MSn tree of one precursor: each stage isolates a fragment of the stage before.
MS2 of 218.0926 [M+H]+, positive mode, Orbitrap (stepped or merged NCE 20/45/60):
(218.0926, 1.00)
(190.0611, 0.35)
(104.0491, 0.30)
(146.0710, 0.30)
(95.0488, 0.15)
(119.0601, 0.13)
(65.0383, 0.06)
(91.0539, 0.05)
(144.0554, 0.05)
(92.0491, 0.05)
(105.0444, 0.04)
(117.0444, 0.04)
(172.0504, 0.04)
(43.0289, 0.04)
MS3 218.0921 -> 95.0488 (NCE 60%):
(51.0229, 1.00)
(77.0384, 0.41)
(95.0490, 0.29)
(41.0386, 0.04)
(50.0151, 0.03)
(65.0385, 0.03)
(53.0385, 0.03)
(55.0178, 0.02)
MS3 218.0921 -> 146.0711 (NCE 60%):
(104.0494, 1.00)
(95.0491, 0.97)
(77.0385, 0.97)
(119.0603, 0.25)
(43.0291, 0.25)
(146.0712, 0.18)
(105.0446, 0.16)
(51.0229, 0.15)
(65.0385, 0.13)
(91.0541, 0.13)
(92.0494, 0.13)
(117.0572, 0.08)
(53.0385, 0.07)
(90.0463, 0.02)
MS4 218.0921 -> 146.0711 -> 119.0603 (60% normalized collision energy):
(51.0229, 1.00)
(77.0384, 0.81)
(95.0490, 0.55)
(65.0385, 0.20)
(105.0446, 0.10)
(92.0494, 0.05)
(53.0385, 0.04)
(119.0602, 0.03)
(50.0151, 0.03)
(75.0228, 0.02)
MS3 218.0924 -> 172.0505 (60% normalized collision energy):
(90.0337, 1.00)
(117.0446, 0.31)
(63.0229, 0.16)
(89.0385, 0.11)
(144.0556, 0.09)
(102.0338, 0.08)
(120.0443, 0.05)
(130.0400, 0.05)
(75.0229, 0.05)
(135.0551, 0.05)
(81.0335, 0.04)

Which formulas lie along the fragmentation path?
C11H12N3O2+ -(C5H5N3O)-> C6H7O+
C11H12N3O2+ -(C3H4O2)-> C8H8N3+ -(CHN)-> C7H7N2+
C11H12N3O2+ -(C2H6O)-> C9H6N3O+
- MolecularFormula: C11H11N3O2
- Give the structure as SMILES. CCn1cnnc1-c1ccc(C(=O)O)cc1
